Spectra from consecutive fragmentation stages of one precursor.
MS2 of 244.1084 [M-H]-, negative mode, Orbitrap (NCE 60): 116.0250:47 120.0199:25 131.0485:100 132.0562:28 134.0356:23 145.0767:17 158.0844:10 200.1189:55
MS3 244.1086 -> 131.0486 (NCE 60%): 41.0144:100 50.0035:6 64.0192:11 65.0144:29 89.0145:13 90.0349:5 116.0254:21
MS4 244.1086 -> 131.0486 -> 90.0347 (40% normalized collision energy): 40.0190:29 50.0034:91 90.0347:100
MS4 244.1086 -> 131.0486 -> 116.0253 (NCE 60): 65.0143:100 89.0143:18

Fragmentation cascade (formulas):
C13H14N3O2- -(C6H9O2)-> C7H5N3- -(CHN2)-> C6H4N-
C13H14N3O2- -(C6H9O2)-> C7H5N3- -(CH3)-> C6H2N3-
Empirical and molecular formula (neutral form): C13H15N3O2. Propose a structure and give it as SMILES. Cc1cc(C(=O)O)c2cnn(C3CCCC3)c2n1.
